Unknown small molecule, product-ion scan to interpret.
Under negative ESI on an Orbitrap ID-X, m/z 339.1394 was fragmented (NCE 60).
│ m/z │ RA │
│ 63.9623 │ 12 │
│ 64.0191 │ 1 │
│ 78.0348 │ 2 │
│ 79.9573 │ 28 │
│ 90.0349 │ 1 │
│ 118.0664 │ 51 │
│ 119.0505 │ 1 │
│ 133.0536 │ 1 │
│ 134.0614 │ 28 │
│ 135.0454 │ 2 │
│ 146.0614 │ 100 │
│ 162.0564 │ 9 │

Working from [M-H]-: M = 339.1394 + 1.0073 = 340.1467 Da.
How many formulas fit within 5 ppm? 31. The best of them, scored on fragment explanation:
C16H22ClFN4O +0.2 ppm, 79%
C15H22FN4O2P +0.7 ppm, 83%
C14H18F2N6O2 +2.2 ppm, 83%
C16H24N2O4S +2.9 ppm, 100%
Annotation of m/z 79.9573 as O3S- requires C16H24N2O4S; C14H18F2N6O2 cannot supply it.
Formula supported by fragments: C16H24N2O4S, +2.9 ppm, RDBE 6.
Sub-formulas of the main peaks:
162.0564 C9H8NO2-, loss of C7H15NO2S
146.0614 C9H8NO-, loss of C7H15NO3S
134.0614 C8H8NO-, loss of C8H15NO3S
118.0664 C8H8N-, loss of C8H15NO4S
79.9573 O3S-, loss of C16H23N2O
63.9623 O2S-, loss of C16H23N2O2
Fragment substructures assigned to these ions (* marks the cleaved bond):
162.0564 *Nc1cccc(CCC(=O)O)c1
146.0614 *Nc1cccc(CCC(*)=O)c1
118.0664 *CCc1cccc(N*)c1
Which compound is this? 3-(3-{[cyclohexyl(methyl)sulfamoyl]amino}phenyl)propanoic acid, C16H24N2O4S, SMILES CN(C1CCCCC1)S(=O)(=O)Nc1cccc(CCC(=O)O)c1.
